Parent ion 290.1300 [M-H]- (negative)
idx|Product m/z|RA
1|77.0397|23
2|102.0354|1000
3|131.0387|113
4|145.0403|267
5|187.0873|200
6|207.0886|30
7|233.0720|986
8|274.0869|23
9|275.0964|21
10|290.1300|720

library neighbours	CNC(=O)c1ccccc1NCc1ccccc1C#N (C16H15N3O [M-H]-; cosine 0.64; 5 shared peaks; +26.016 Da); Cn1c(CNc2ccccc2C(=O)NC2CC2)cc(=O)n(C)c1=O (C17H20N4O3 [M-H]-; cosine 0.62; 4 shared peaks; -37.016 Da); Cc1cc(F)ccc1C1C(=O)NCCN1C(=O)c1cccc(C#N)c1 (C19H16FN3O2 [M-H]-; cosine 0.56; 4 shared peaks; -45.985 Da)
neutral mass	291.1372
formula	C18H17N3O
smiles	N(Cc1ccccc1C#N)c1ccccc1C(=O)NC1CC1
instrument	Bruker timsTOF Pro 2
collision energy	20/40/60 eV combined
ccs	173.4
